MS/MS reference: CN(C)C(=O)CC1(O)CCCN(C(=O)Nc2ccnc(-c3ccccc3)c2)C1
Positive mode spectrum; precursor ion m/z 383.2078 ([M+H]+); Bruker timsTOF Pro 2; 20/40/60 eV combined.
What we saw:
<peak mz="96.0811" i="174"/> C6H10N+; <peak mz="119.0244" i="38"/> C6H3N2O+; <peak mz="124.0763" i="21"/> C7H10NO+; <peak mz="169.1341" i="98"/> C9H17N2O+; <peak mz="187.1449" i="468"/> C9H19N2O2+; <peak mz="197.0717" i="999"/> C12H9N2O+; <peak mz="383.2089" i="80"/> C21H27N4O3+
